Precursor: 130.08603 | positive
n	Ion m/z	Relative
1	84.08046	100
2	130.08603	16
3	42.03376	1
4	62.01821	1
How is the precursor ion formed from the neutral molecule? [M+H]+. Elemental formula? C6H11NO2. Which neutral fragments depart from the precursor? CH2O2 (formic acid (or H2O + CO)) to 84.08046. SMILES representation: O=C(O)CN1CCCC1. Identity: 2-(Pyrrolidin-1-yl)acetic acid. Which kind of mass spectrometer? Orbitrap ID-X. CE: NCE 30%.
